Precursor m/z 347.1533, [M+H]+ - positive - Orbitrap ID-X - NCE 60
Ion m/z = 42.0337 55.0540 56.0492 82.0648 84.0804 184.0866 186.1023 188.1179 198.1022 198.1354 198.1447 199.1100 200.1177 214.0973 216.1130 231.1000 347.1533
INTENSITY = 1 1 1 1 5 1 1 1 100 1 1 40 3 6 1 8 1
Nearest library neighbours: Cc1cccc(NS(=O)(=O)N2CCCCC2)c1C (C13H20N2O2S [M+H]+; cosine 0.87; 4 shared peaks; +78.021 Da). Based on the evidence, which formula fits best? C17H22N4O2S. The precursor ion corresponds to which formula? C17H23N4O2S+. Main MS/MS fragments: 199.1100 C12H13N3+; 198.1022 C12H12N3+; 84.0804 C5H10N+. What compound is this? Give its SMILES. C1CCN(S(=O)(=O)c2ccc(Nc3nc(C)cc(C)n3)cc2)CC1.
